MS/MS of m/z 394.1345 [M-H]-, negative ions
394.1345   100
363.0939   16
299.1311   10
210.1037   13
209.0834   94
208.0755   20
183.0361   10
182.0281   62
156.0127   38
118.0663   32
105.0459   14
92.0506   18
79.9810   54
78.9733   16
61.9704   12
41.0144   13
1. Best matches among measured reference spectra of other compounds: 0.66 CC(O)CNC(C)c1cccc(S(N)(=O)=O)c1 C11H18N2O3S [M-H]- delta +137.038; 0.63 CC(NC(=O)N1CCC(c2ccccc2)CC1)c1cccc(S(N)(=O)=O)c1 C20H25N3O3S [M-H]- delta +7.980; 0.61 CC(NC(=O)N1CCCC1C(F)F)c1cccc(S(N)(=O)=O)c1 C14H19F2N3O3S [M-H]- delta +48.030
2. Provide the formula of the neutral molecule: C20H21N5O2S
3. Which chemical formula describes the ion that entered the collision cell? C20H20N5O2S-
4. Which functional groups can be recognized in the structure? sulfonamide, benzene ring, pyridine, pyrimidine
5. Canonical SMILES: CC(Nc1nc(-c2cccnc2)nc2c1CCC2)c1cccc(S(N)(=O)=O)c1
6. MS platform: Orbitrap ID-X, MSn scans merged into one pseudo-MS2
7. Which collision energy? merged NCE 20/40/45/60
